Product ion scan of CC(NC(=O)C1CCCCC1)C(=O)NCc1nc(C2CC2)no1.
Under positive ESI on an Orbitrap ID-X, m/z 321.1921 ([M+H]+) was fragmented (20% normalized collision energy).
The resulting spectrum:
strong (>30%): 154.1224 182.1174
medium (5-30%): 44.0495 83.0855
weak (<5%): 111.0805 211.1188
